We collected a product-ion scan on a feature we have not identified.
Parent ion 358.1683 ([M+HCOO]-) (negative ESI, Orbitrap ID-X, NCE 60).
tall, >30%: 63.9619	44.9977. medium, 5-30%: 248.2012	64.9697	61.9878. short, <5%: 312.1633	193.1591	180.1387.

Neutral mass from [M+HCOO]-: 358.1683 - 44.9982 = 313.1701 Da.
Candidate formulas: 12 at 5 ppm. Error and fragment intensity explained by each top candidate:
C10H28N5O2PS -0.1 ppm, 98%
C16H27NO3S -3.4 ppm, 100%
C14H26F3NOS +4.4 ppm, 98%
Fragment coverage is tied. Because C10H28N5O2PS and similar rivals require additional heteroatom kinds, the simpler C16H27NO3S is chosen (-3.4 ppm; RDBE 4).
Fragments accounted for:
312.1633 C16H26NO3S-, loss of formic acid from the adduct (CH2O2)
248.2012 C16H26NO-, loss of CH2O4S
64.9697 HO2S-, loss of C17H27NO3
63.9619 O2S-, loss of C17H28NO3
ID: O=C(NC1CCS(=O)(=O)CC1)C1CCC2CCCCC2C1  FORMULA: C16H27NO3S
